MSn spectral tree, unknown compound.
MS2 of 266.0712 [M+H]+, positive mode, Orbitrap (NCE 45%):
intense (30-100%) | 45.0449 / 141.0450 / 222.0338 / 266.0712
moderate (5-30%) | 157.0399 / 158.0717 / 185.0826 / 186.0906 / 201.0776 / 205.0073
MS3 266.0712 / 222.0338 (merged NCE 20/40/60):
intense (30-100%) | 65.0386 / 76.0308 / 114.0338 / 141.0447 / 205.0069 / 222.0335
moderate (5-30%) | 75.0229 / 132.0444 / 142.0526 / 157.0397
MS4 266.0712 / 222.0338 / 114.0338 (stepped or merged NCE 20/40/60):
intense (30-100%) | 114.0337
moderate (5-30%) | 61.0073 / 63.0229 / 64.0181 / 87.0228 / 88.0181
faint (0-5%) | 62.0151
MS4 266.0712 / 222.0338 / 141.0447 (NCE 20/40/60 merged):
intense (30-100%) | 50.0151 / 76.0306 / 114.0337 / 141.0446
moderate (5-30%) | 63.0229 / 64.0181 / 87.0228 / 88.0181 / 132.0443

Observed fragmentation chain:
C10H12N5O2S+, minus CH4N2 gives C9H8N3O2S+
{"formula": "C10H11N5O2S", "class": "Benzenoids > Benzene and substituted derivatives > Benzenesulfonamides", "smiles": "Nc1cc(Nc2ccc(S(N)(=O)=O)cc2)ncn1", "name": "4-[(6-AMINO-4-PYRIMIDINYL)AMINO]BENZENESULFONAMIDE"}
